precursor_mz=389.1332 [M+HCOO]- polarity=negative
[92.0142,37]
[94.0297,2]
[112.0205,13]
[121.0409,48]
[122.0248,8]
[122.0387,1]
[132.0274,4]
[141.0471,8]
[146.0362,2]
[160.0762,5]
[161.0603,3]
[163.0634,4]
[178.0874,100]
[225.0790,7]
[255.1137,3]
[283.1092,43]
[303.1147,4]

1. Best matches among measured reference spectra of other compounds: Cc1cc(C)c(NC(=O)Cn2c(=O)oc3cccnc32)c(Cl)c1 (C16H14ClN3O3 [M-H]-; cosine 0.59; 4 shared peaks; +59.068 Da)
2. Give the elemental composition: C16H19F3N2O3
3. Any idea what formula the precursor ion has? C17H20F3N2O5-
4. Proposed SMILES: N1(C(=O)CCc2ccc(OC)cc2)CC(C(N)=O)C(C(F)(F)F)C1
5. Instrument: Bruker timsTOF Pro 2
6. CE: 40 eV
7. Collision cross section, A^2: 184.3
